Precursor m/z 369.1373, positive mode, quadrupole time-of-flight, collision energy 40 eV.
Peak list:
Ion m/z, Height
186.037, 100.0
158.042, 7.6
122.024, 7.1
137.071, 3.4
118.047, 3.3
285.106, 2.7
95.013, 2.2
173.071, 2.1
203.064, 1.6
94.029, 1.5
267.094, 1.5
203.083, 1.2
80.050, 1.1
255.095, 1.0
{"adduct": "[M+H]+", "neutral_mass": "368.1296", "precursor_ion": "C16H19F2N4O4+", "fragments": "186.037 C8H6F2NO2+; 158.042 C7H6F2NO+; 122.024 C6H4NO2+", "formula": "C16H18F2N4O4", "rdbe": "9", "groups": "amide, pyridine", "name": "6-(2,2-difluoroethoxy)-N-[4-(3-methyl-1,2,4-oxadiazol-5-yl)oxan-4-yl]pyridine-3-carboxamide", "smiles": "Cc1noc(C2(NC(=O)c3ccc(OCC(F)F)nc3)CCOCC2)n1"}
